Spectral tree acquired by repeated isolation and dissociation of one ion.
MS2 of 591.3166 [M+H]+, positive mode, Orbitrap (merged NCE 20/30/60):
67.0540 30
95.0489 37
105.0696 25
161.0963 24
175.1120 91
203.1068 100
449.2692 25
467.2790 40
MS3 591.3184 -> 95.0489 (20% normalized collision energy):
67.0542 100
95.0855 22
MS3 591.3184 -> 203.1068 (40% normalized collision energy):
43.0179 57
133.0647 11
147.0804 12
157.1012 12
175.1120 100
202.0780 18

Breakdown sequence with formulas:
C32H47O10+ -(C26H40O9)-> C6H7O+
C32H47O10+ -(C19H32O8)-> C13H15O2+
1. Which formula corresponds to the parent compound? C32H46O10
2. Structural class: Prenol lipids / Triterpenoids
3. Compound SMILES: CC(=O)OC(C)(C)C=CC(=O)C(C)(O)C1C(O)CC2(C)C3CC=C(C(C)(C)C(=O)O)C(CC(=O)O)C3(C)C(=O)CC12C
